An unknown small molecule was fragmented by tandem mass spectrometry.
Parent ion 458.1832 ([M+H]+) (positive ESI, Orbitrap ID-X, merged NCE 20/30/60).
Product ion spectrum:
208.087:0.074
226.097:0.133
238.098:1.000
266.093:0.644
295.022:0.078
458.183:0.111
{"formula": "C25H23N5O4", "smiles": "CCOc1ccc(-c2noc(Cn3ccn4nc(-c5ccccc5C)cc4c3=O)n2)cc1OC"}
